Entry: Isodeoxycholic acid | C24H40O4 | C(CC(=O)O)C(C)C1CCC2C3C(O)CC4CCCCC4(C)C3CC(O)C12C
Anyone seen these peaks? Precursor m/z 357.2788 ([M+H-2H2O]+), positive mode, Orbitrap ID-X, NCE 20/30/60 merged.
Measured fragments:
STRONG (> 30 %):
357.279
MEDIUM (5–30 %):
247.169 133.101 119.085 109.101 105.070 95.085 93.070 81.069 67.054
